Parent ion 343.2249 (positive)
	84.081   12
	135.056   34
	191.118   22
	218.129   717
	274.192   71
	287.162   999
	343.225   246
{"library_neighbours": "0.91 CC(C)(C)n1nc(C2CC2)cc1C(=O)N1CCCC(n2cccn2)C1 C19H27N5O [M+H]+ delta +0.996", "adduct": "[M+H]+", "formula": "C18H26N6O", "precursor_ion": "C18H27N6O+", "fragments": "287.162 C14H19N6O+, 274.192 C16H24N3O+, 218.129 C12H16N3O+", "smiles": "CC(C)(C)n1nc(C(=O)N2CCCC(n3cncn3)C2)cc1C1CC1", "name": "1-(1-tert-butyl-5-cyclopropyl-1H-pyrazole-3-carbonyl)-3-(1H-1,2,4-triazol-1-yl)piperidine", "instrument": "Bruker timsTOF Pro 2", "collision_energy": "20 eV", "ccs": "183.8"}
